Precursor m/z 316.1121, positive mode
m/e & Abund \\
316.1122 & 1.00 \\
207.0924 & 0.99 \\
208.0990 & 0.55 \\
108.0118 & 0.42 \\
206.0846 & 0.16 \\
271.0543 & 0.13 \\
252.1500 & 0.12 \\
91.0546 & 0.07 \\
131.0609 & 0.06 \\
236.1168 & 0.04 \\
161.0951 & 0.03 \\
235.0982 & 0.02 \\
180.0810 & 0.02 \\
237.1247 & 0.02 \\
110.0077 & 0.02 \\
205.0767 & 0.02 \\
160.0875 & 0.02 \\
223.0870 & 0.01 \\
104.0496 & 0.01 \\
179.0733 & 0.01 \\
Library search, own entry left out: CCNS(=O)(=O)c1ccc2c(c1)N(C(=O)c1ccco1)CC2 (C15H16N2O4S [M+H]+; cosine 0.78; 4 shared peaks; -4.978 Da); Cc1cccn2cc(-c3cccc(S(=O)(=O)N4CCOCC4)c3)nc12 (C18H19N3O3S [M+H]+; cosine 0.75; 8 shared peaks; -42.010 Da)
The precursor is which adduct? [M+H]+
Which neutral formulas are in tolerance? C12H20ClF2NO4 (-0.2 ppm), C16H17N3O2S (+2.1 ppm), C9H22N3O5PS (+9.7 ppm); 48 CHNOPSFCl formulas within 10 ppm
What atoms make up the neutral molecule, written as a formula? C16H17N3O2S
Write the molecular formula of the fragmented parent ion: C16H18N3O2S+
Any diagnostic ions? 91.0546 = benzyl/tropylium
Give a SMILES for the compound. CN(C)S(=O)(=O)n1c(Cc2ccccc2)nc2ccccc21
Which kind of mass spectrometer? Bruker timsTOF Pro 2
Which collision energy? stepped 20/40/60 eV
CCS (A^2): 168.7
